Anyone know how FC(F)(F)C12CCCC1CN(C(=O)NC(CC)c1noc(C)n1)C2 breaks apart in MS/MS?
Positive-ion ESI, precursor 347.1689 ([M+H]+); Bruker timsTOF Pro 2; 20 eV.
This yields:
126.0670:3;163.0734:6;168.0773:9;180.1000:99;206.0792:100;263.1371:44;347.1696:77
Collision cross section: 176.7
